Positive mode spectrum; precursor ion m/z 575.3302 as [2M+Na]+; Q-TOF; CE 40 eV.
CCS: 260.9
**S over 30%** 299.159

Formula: C13H20N6O
Fragments: 299.159 C13H20N6NaO+
